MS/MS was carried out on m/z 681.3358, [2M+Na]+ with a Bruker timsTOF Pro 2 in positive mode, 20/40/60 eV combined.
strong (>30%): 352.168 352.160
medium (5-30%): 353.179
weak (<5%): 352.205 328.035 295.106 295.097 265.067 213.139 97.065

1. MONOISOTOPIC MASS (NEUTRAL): 329.1739
2. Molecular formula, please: C18H23N3O3
3. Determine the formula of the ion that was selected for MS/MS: C36H46N6NaO6+
4. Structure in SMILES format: COC(=O)C(Cc1ccccc1)NC(=O)C(C)n1nc(C)cc1C
